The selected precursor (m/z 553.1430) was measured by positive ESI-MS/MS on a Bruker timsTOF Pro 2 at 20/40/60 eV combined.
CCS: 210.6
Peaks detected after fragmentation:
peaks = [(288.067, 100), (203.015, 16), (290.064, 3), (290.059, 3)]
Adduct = [2M+Na]+
Neutral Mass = 265.0773
Formula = C13H15NO3S
Fragments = 288.067 C13H15NNaO3S+
Rdbe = 7
Smiles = CCN(CC(=O)O)C(=O)C1CSc2ccccc21
